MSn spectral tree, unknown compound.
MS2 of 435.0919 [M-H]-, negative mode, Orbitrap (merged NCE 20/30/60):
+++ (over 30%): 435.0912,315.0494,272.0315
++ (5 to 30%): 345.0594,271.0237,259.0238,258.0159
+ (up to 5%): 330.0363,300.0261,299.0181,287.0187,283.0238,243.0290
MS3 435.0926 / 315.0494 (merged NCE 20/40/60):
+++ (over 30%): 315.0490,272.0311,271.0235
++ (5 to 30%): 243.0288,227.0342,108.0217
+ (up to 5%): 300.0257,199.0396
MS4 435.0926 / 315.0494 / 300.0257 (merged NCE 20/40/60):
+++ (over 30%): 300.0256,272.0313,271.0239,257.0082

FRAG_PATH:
C20H19O11-, minus C4H8O4 gives C16H11O7-, minus CH3 gives C15H8O7-
- MolecularFormula: C20H20O11
- Ontology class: 1-benzopyrans
- 2D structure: COc1c(O)ccc2c(=O)c3c(O)c(C4OC(CO)C(O)C(O)C4O)c(O)cc3oc12
- Common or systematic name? Irisxanthone
